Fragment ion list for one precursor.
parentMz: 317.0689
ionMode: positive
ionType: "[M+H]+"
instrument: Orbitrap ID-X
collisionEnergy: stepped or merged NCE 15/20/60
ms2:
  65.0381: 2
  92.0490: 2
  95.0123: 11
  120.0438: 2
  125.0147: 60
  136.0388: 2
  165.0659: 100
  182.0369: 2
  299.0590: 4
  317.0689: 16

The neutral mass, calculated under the [M+H]+ assumption, is 317.0689 - 1.0073 = 316.0616 Da.
Taking C16H13ClN2O3 from the 36 candidates at 5 ppm (+0.5 ppm error, RDBE 11).
Annotated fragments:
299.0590 C16H12ClN2O2+, loss of water (H2O)
165.0659 C8H9N2O2+, loss of C8H5ClO
125.0147 C7H6Cl+, loss of C9H8N2O3; chlorobenzyl
Substructures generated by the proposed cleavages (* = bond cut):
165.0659 *NCc1cc(-c2ccco2)on1
125.0147 *Cc1ccccc1Cl
Structure: O=C(Cc1ccccc1Cl)NCc1cc(-c2ccco2)on1 (C16H13ClN2O3).
